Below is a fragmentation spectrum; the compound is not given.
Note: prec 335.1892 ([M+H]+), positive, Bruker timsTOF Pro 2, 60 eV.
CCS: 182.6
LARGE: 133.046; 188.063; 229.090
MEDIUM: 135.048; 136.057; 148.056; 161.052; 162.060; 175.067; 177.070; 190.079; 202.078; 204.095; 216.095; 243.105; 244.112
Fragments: 229.090 C12H10FN4+; 190.079 C10H9FN3+; 188.063 C10H7FN3+
Formula: C17H23FN4O2
Groups: methoxy; tertiary amine; aniline nitrogen; benzene ring; piperazine; pyrazole; aryl fluoride
Smiles: COC(CN1CCN(c2cc(-c3ccccc3F)n[nH]2)CC1)OC
